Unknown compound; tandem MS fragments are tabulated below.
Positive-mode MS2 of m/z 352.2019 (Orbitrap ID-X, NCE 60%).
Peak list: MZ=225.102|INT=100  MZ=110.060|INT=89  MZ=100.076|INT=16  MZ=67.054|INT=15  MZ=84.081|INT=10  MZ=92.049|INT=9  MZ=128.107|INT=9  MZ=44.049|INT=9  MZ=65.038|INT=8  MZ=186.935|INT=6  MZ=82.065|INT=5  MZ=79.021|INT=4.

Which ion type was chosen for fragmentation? [M+H]+. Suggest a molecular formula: C21H25N3O2. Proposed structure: Cc1ccc(Cc2ccccn2)cc1NC(=O)N1CCOC2(CCC2)C1.
